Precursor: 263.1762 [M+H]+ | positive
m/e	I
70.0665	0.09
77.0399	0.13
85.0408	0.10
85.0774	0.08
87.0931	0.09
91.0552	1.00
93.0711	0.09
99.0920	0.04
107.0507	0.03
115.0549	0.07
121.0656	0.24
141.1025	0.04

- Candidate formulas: C8H22N8S (+0.4 ppm), C15H22N2O2 (+3.0 ppm), C10H23ClN6 (+6.3 ppm), C8H19FN8O (+8.9 ppm), C12H26N2O2S (-9.8 ppm); 8 CHNOPSFCl formulas within 10 ppm
- Anyone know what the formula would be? C15H22N2O2
- Do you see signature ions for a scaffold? 77.0399 = phenyl, 70.0665 = pyrrolinium (proline/pyrrolidine immonium)
- Write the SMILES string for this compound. CCC(Oc1cccc(C)c1)C(=O)N1CCC(N)C1
- Which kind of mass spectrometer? Bruker timsTOF Pro 2
- Energy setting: 60 eV
- CCS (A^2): 164.0
